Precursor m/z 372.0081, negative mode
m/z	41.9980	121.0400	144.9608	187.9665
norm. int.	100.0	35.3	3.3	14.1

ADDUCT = [M+Cl]-
CANDIDATE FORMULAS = C15H13Cl2N3O2 (+0.6 ppm), C8H13Cl2N9S (-1.4 ppm), C21H7NO4 (+3.5 ppm); 49 CHNOPSFCl formulas within 5 ppm
FORMULA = C15H13Cl2N3O2
DIAGNOSTIC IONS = 41.9980 = cyanate
SMILES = O=C(NCCNC(=O)c1ccc(Cl)c(Cl)c1)c1ccncc1
INSTRUMENT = Orbitrap ID-X
COLLISION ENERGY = NCE 60
